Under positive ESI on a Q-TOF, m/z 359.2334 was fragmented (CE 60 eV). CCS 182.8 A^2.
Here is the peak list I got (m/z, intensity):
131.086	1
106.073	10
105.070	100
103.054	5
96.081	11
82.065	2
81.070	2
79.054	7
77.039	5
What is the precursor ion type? [M+H]+. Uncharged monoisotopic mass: 358.2256. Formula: C21H30N2O3. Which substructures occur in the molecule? amide, alcohol, benzene ring, piperidine. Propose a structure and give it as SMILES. C1CCCCC1(C(=O)N1CCCC(O)(CC(N)=O)C1)c1ccccc1C.
